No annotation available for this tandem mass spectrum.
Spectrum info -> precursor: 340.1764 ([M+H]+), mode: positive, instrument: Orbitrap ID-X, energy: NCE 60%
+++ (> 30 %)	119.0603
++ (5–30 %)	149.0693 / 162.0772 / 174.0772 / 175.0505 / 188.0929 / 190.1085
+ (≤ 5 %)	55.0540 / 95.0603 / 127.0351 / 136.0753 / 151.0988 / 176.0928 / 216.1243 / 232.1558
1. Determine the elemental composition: C18H21N5O2
2. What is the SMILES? Cn1cc(-c2ccc(C(=O)N3CCC(c4ccnn4C)CC3)o2)cn1
